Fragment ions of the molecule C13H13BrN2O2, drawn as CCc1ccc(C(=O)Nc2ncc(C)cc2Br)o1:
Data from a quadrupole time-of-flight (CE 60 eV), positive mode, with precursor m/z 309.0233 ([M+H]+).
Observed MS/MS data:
77.039	22	C6H5+
80.026	25	C5H4O+
90.034	381	C6H4N+
91.042	629	C6H5N+
105.045	23	C6H5N2+
108.021	127	C6H4O2+
116.934	47
123.044	999	C7H7O2+
142.949	538
145.077	39
146.084	28
169.961	510	C6H5BrN+
212.965	48	C7H6BrN2O+
CCS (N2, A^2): 156.9
